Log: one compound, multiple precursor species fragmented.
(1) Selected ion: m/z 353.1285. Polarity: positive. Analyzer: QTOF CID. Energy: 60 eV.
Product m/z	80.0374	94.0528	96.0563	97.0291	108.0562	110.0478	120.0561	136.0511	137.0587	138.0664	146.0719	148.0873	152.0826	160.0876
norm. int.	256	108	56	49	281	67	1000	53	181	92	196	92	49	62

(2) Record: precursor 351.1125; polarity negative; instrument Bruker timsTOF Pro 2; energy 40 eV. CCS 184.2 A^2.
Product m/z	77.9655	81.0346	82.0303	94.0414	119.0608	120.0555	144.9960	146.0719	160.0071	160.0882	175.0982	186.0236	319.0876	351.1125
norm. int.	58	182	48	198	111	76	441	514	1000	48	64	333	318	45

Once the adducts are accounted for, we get 352.1212 from 353.1285 as [M+H]+; 352.1198 from 351.1125 as [M-H]-.
- State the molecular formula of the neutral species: C15H20N4O4S
- Which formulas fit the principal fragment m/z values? from the [M+H]+ precursor, 148.0873 C8H10N3+, 146.0719 C8H8N3+, 120.0561 C6H6N3+, 108.0562 C5H6N3+, 80.0374 C4H4N2+
- What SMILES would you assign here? COC1CC(CNS(=O)(=O)c2ccc(C)o2)N(c2ccncn2)C1
